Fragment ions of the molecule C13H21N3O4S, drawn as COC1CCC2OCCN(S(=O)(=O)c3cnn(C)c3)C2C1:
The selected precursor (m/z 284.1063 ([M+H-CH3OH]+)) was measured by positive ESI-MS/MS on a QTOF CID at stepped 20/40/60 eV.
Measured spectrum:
70.0398 21
84.0822 39 C5H10N+
93.0704 30 C7H9+
126.0921 100 C7H12NO+
133.0832 31
143.1191 30
145.0056 84 C4H5N2O2S+
284.1081 39 C12H18N3O3S+
CCS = 165.1
